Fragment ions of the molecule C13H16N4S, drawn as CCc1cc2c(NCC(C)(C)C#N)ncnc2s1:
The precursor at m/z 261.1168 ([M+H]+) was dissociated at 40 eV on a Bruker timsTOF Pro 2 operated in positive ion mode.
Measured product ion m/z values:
Dominant, 30-100%: 164.041, 192.060, 193.067
Intermediate, 5-30%: 149.017, 163.033, 166.043, 178.044, 194.065
Minor, 0-5%: 137.024, 151.033, 177.036, 261.116
Collision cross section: 162.8
